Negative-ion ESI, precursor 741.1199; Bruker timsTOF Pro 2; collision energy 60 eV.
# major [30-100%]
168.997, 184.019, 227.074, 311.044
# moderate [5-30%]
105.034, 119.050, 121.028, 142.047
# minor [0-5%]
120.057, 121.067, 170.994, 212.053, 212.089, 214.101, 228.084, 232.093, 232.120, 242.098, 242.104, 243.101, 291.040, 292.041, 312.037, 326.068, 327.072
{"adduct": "[2M-H]-", "formula": "C16H15F2NO5S", "precursor_ion": "C32H29F4N2O10S2-", "smiles": "COc1ccc(CC(=O)O)cc1S(=O)(=O)N(C)c1ccc(F)c(F)c1"}
